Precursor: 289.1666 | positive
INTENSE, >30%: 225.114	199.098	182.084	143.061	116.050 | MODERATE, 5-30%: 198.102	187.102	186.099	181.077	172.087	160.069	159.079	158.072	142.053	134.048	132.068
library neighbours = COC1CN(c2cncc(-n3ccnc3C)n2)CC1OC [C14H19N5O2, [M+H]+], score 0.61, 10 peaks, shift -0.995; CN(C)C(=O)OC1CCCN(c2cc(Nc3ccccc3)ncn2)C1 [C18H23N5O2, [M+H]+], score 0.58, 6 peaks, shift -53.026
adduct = [M+H]+
formula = C15H20N4O2
fragments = 225.114 C13H13N4+, 199.098 C11H11N4+, 198.102 C12H12N3+, 172.087 C10H10N3+, 158.072 C9H8N3+, 143.061 C9H7N2+, 142.053 C9H6N2+, 132.068 C8H8N2+
smiles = COC1CN(c2cccc(-n3cc(C)cn3)n2)CC1OC
instrument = Bruker timsTOF Pro 2
collision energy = 40 eV
